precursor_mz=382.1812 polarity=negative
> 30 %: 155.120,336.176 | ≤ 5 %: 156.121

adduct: [M+HCOO]-
neutral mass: 337.1824
formula: C17H27N3O2S
precursor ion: C18H28N3O4S-
fragments: 336.176 C17H26N3O2S-; 155.120 C8H15N2O-
neutral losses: CH2O2 (formic acid from the adduct) to 336.176
rdbe: 6
smiles: CCNC(=O)C1CCCN(C(=O)NC(C)c2cc(C)sc2C)C1
instrument: Bruker timsTOF Pro 2
collision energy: 20 eV
ccs: 193.3
